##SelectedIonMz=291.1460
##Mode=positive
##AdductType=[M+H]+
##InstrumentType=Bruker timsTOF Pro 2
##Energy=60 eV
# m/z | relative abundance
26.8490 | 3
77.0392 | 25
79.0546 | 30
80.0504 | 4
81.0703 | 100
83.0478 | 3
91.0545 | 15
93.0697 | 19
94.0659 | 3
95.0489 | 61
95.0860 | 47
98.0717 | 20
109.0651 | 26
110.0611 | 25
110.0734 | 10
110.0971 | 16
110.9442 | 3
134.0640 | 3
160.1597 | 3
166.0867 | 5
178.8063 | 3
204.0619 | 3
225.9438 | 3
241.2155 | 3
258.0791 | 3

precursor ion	C14H19N4O3+
fragments	95.0860 C7H11+, 95.0489 C6H7O+, 81.0703 C6H9+
formula	C14H18N4O3
rdbe	8
groups	amide, imide, pyrazole
smiles	Cn1ccc(NC(=O)CN2C(=O)C3CCCCC3C2=O)n1
name	2-(1,3-dioxo-octahydro-1H-isoindol-2-yl)-N-(1-methyl-1H-pyrazol-3-yl)acetamide
